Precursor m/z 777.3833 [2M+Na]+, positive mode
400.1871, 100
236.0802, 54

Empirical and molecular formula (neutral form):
C20H23N7O
Write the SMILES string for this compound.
Cc1ccc(-n2nc(NC(=O)N3CCN(c4cnccn4)CC3)cc2C)cc1
What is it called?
N-[5-methyl-1-(4-methylphenyl)-1H-pyrazol-3-yl]-4-(pyrazin-2-yl)piperazine-1-carboxamide
Which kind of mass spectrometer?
Bruker timsTOF Pro 2
Energy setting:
60 eV
Collision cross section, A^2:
284.8
